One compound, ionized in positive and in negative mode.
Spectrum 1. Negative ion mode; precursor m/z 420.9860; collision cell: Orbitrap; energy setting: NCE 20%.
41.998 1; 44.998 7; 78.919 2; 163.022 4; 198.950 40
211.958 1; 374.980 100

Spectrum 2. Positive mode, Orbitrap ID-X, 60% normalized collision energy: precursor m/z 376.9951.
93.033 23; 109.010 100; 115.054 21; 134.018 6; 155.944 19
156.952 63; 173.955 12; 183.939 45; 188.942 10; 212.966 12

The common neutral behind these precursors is 375.9878 from 420.9860 as [M+HCOO]-; 375.9878 from 376.9951 as [M+H]+.
formula: C16H13BrN2O2S
fragments: from the [M+H]+ precursor, 183.939 C6H3BrNO+; 156.952 C5H4BrN+; 155.944 C5H3BrN+; 109.010 C6H5S+; 93.033 C6H5O+
smiles: O=C(NCC(c1ccsc1)c1ccco1)c1cncc(Br)c1
name: 5-bromo-N-[2-(furan-2-yl)-2-(thiophen-3-yl)ethyl]pyridine-3-carboxamide
